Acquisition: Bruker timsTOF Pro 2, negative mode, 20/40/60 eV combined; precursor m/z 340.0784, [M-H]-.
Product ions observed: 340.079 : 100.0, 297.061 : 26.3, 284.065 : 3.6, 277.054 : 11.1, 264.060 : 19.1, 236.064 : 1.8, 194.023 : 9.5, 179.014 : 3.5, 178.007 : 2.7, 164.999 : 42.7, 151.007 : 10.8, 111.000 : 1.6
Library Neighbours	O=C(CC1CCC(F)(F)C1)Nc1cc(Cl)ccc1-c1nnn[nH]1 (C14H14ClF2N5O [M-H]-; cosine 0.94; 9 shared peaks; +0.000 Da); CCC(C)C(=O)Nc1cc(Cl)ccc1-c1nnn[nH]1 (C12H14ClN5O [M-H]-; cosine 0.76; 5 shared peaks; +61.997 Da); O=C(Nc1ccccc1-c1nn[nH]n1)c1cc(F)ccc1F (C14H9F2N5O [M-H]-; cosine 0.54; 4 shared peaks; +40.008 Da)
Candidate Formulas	C11H17F2N3O5S (-0.1 ppm), C14H14ClF2N5O (+0.5 ppm), C13H21ClFNO4S (-2.1 ppm), C11H15ClF3N5O2 (-2.8 ppm), C9H17ClFN7O2S (+5.8 ppm); 87 CHNOPSFCl formulas within 10 ppm
Formula	C14H14ClF2N5O
Fragments	194.023 C7H5ClN5-
Rdbe	9
Smiles	c1cc(Cl)cc(-c2nnn[nH]2)c1NC(=O)CC1CCC(F)(F)C1
